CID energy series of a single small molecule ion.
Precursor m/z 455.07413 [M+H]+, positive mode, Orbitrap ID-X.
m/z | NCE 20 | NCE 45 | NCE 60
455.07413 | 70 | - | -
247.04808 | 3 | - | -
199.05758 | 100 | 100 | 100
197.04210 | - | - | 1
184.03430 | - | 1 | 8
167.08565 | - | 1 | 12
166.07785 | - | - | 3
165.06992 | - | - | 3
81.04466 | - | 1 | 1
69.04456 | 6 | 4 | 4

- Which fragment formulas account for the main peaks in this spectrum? 199.05758 C13H11S+
- Molecular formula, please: C24H20Cl2N2OS
- Into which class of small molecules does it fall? Aryl thioethers
- What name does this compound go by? Fenticonazole
- Structure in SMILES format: c1(Cl)cc(Cl)ccc1C(Cn1ccnc1)OCc1ccc(Sc2ccccc2)cc1
